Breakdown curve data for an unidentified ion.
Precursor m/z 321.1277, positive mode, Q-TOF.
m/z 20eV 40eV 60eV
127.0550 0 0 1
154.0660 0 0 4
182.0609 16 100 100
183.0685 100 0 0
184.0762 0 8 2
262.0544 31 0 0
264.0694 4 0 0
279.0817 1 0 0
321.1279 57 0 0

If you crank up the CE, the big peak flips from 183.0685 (C12H9NO+) to 182.0609 (C12H8NO+).
ADDUCT	[M+H]+
FRAGMENTS	262.0544 C13H12NO3S+, 183.0685 C12H9NO+, 182.0609 C12H8NO+
FORMULA	C16H20N2O3S
SMILES	CC(C)NCc1cccnc1Oc1cccc(S(C)(=O)=O)c1
NAME	{[2-(3-methanesulfonylphenoxy)pyridin-3-yl]methyl}(propan-2-yl)amine
